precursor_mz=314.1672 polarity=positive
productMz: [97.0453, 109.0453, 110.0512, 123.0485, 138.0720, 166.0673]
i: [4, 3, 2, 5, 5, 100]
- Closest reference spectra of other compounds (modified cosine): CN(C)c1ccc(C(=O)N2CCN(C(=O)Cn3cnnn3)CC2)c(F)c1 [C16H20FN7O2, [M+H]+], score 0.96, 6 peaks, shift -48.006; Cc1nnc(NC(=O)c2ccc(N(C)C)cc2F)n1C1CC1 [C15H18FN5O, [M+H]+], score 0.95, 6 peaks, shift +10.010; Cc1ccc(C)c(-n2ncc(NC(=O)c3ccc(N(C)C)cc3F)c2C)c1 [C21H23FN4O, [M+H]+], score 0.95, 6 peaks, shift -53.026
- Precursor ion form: [M+H]+
- Candidate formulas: C18H20FN3O (+2.8 ppm), C10H19N9O3 (-3.7 ppm), C14H29Cl2NO2 (+7.6 ppm); 27 CHNOPSFCl formulas within 10 ppm
- Molecular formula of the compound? C18H20FN3O
- Ion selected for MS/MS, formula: C18H21FN3O+
- What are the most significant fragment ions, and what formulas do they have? 166.0673 C9H9FNO+, 138.0720 C8H9FN+, 123.0485 C7H6FN+, 109.0453 C7H6F+, 97.0453 C6H6F+
- List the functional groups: amide; aniline nitrogen; benzene ring; pyridine; aryl fluoride
- Can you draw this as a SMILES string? N(C)(C)c1ccc(C(=O)N(Cc2ccccn2)C2CC2)c(F)c1
- MS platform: Bruker timsTOF Pro 2
- Which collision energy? stepped 20/40/60 eV
- Collision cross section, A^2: 172.2
